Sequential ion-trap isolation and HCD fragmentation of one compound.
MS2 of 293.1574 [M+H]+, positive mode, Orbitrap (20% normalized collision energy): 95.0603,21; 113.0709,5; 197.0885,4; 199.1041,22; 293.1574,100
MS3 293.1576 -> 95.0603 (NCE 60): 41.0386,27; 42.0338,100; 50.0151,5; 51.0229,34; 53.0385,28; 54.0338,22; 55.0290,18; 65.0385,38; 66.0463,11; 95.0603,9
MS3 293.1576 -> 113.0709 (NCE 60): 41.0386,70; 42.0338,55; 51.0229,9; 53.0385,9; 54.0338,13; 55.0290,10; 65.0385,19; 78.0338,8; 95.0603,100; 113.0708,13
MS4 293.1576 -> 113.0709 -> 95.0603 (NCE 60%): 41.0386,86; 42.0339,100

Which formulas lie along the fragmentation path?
C15H19F2N4+ -(C10H12F2N2)-> C5H7N2+
{"formula": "C15H18F2N4", "smiles": "Cc1cc(CN2CCN(c3cccc(F)c3F)CC2)n[nH]1"}
